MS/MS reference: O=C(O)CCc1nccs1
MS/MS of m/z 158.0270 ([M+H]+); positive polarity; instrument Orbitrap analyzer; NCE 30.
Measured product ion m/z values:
58.9948: 4%; 61.0104: 2%; 63.9975: 7%; 79.0209: 47%; 80.0244: 29%; 86.0033: 2%; 98.0057: 23% C4H4NS+; 112.0213: 81% C5H6NS+; 140.0163: 100% C6H6NOS+; 158.0269: 3% C6H8NO2S+
